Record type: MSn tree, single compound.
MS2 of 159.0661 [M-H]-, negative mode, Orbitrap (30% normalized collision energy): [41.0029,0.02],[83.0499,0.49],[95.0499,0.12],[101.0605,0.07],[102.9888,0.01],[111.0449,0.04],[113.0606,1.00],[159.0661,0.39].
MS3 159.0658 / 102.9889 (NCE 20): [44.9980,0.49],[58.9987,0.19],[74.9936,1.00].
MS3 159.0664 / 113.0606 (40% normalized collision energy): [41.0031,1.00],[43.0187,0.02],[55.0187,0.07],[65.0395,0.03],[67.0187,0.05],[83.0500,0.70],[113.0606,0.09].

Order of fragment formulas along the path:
C7H11O4-, minus CH2O2 gives C6H9O2-
Neutral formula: C7H12O4
Inferred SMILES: CC(O)(C(=O)O)C1CCOC1
Identify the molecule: 2-hydroxy-2-(oxolan-3-yl)propanoic acid
